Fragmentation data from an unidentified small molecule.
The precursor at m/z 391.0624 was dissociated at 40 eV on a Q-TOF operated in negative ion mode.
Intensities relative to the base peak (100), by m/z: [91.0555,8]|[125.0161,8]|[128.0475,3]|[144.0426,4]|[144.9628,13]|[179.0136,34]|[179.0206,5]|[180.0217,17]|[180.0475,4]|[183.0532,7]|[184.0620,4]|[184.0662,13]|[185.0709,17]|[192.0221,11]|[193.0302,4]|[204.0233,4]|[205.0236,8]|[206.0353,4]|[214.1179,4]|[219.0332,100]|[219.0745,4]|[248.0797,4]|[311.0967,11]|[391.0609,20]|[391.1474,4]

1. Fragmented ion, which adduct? [M-H]-
2. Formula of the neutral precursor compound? C19H18Cl2N2O3
3. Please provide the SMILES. O=C(O)c1ccc(CN2CCN(C(=O)c3c(Cl)cccc3Cl)CC2)cc1
